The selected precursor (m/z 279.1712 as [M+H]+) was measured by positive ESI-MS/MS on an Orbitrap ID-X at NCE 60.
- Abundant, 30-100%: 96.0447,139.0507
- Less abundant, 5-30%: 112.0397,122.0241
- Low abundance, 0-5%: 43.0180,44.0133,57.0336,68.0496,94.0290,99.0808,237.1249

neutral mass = 278.1630
precursor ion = C15H23N2O3+
fragments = 139.0507 C6H7N2O2+, 122.0241 C6H4NO2+, 96.0447 C5H6NO+
formula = C15H22N2O3
rdbe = 6
groups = amide; pyridine
smiles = N(C(=O)c1cncc(OC(C)C)c1)C1(C)CCCOC1
